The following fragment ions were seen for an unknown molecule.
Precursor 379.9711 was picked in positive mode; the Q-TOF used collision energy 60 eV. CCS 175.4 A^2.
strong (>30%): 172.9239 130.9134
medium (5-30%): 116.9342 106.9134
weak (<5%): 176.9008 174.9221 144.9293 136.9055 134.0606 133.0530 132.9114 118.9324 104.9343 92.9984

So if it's [M+H]+, the molecule itself is 379.9711 - 1.0073 = 378.9638 Da.
The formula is C14H10BrN3O3S (+3.2 ppm, RDBE 11).
Identify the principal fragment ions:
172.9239 C5H2BrO2+, loss of C9H9N3OS
116.9342 C3H2Br+, loss of C11H9N3O3S
Suggested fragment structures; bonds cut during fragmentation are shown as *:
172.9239 *C(=O)c1ccoc1Br
Compound: COc1cccc(-c2nsc(NC(=O)c3ccoc3Br)n2)c1; Formula: C14H10BrN3O3S
